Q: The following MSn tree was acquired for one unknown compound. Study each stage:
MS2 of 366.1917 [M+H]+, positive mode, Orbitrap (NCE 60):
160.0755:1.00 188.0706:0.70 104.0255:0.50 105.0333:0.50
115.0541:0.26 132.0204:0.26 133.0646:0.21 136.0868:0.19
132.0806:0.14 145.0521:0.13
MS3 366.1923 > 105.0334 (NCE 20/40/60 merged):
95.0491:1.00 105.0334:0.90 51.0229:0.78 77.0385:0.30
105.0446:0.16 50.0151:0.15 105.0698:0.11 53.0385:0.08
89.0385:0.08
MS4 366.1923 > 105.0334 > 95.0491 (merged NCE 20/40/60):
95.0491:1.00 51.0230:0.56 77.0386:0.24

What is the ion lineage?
C20H24N5O2+ -(C13H19N5O)-> C7H5O+
{"formula": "C20H23N5O2", "smiles": "n1ncccc1N1CCCN(C(=O)c2ccc(C(=O)NC3CC3)cc2)CC1"}
